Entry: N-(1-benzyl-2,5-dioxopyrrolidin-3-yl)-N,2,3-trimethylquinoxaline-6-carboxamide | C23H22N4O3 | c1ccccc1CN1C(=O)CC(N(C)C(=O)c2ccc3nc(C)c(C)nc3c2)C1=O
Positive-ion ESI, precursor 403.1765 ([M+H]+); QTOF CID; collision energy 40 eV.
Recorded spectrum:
ProductMz	Intensity	Ion
91.055	0.03	C7H7+
110.024	0.05	C5H4NO2+
157.077	0.21	C10H9N2+
159.092	0.07	C10H11N2+
185.072	1.00	C11H9N2O+
216.114	0.06	C12H14N3O+
CCS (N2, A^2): 192.8
